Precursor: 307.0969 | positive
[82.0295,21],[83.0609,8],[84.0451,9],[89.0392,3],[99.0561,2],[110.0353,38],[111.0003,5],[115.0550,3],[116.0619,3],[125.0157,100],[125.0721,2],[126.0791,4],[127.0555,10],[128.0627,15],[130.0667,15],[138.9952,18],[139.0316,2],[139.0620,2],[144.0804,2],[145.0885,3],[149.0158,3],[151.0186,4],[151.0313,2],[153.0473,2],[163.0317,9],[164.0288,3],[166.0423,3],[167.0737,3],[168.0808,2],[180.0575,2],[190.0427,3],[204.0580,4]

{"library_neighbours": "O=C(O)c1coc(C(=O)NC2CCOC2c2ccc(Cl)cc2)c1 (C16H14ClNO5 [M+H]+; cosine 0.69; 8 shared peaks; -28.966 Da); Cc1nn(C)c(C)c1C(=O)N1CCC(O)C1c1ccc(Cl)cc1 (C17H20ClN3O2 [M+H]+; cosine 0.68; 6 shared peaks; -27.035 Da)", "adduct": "[M+H]+", "formula": "C14H15ClN4O2", "fragments": "130.0667 C9H8N+; 128.0627 C10H8+; 125.0157 C7H6Cl+; 110.0353 C4H4N3O+; 82.0295 C4H4NO+", "smiles": "Cn1cc(C(=O)N2CCC(O)C2c2ccc(Cl)cc2)nn1", "instrument": "Bruker timsTOF Pro 2", "collision_energy": "40 eV"}
